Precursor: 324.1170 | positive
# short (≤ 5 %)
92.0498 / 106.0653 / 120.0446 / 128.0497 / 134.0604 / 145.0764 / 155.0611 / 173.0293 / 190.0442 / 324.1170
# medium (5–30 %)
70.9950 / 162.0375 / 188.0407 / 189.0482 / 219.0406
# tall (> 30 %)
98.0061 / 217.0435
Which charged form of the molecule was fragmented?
[M+H]+
Q: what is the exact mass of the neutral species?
323.1092
Elemental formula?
C18H17N3OS
Which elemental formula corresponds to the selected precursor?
C18H18N3OS+
Neutral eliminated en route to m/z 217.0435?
C7H9N
Suggested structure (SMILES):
CN(C(=O)c1cccc(NCc2cscn2)c1)c1ccccc1
Molecule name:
N-methyl-N-phenyl-3-{[(1,3-thiazol-4-yl)methyl]amino}benzamide
Instrument:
Bruker timsTOF Pro 2
Which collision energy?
20/40/60 eV combined
CCS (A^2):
174.1
